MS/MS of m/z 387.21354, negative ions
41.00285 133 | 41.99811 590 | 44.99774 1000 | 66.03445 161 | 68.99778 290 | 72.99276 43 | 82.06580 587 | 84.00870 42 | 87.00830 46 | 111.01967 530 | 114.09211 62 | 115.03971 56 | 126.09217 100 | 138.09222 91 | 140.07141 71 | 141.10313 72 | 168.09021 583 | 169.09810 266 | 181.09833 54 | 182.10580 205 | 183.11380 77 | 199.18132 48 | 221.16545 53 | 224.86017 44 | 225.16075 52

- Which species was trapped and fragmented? [M+HCOO]-
- Molecular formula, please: C17H30N2O5
- Calculated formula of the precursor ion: C18H31N2O7-
- Assigned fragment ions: 182.10580 C9H14N2O2-; 169.09810 C8H13N2O2-; 168.09021 C8H12N2O2-; 82.06580 C5H8N-; 68.99778 C3HO2-; 44.99774 CHO2-; 41.99811 CNO-; 41.00285 C2HO-
- Any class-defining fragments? 41.99811 = cyanate
- What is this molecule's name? Aloxistatin
- Deduced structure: CCOC(=O)C1OC1C(=O)NC(CC(C)C)C(=O)NCCC(C)C
- Instrument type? Orbitrap ID-X
- Collision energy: NCE 60%
